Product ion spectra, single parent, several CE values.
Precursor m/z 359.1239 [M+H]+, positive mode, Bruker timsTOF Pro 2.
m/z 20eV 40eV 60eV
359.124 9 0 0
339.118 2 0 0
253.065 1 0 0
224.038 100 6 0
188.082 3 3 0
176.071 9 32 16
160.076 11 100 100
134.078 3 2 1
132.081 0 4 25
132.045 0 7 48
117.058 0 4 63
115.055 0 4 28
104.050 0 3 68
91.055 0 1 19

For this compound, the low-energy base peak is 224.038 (C10H10NO3S+) and the high-energy base peak is 160.076 (C10H10NO+).
1. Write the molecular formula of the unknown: C16H20F2N2O3S
2. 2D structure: CC1CN(S(=O)(=O)c2ccc(N3CCCC3=O)cc2)CCC1(F)F
